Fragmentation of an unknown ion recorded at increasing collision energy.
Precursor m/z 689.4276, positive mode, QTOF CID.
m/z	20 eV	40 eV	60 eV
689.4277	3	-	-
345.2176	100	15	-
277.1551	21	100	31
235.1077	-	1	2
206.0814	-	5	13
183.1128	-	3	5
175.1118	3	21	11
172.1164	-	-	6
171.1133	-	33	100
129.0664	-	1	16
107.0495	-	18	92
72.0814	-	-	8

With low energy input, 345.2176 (C20H29N2O3+) is the prominent product ion; with high energy input, 171.1133 (C8H15N2O2+) is.
Q: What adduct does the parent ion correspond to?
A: [2M+H]+
Q: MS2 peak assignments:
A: 345.2176 C20H29N2O3+; 277.1551 C15H21N2O3+; 206.0814 C11H12NO3+; 175.1118 C12H15O+; 171.1133 C8H15N2O2+; 129.0664 C5H9N2O2+; 107.0495 C7H7O+
Q: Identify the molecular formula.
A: C20H28N2O3
Q: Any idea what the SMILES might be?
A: CC(C)N1CC(C(=O)NCc2ccccc2OC2CCCC2)CC1=O
